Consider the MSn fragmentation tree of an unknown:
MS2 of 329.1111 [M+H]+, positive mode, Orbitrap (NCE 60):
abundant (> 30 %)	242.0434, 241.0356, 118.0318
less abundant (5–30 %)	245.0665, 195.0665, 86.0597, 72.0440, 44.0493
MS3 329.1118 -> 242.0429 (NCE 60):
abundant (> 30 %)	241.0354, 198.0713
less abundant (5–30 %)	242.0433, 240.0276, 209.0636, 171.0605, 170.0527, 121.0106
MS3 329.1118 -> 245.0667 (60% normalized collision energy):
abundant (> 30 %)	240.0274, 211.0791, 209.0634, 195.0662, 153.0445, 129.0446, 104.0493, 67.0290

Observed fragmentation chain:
C18H18FN2OS+ -(C4H9NO)-> C14H9FNS+
1. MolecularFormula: C18H17FN2OS
2. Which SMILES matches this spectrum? CC(=O)NCCSc1c(-c2ccc(F)cc2)[nH]c2ccccc12
